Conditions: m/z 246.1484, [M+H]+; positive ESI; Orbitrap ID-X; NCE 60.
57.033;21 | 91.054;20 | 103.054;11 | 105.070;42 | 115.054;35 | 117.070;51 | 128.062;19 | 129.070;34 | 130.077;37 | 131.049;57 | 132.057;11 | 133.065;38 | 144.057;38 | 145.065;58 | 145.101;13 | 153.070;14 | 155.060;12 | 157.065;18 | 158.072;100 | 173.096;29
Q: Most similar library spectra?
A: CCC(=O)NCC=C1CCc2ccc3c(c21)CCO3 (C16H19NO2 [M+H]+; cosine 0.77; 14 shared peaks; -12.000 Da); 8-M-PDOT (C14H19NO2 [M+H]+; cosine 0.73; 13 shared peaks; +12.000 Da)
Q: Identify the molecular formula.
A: C15H19NO2
Q: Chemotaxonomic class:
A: Organoheterocyclic compounds > Coumarans
Q: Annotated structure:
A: CCC(=O)NCC1CC1c1cccc2c1CCO2
Q: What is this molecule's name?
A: Tasimelteon
